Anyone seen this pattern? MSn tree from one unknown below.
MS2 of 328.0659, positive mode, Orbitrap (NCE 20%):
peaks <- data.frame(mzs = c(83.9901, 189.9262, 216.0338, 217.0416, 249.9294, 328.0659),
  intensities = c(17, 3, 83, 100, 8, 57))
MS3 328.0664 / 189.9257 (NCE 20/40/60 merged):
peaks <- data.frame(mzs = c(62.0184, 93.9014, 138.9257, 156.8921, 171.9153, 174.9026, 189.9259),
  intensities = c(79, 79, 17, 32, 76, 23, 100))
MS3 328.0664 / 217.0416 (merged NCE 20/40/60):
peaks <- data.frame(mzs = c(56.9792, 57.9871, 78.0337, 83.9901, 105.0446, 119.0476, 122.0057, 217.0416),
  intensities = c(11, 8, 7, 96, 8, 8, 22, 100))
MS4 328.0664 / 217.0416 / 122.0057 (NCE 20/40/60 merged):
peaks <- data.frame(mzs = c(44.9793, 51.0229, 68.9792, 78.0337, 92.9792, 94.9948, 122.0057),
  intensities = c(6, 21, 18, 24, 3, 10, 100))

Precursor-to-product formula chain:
C15H11FN5OS+, minus C6H4FO gives C9H7N5S+
Q: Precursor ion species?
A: [M+H]+
Q: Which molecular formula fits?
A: C15H10FN5OS
Q: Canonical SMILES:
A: Fc1ccc(OCc2nnc3sc(-c4cccnc4)nn23)cc1
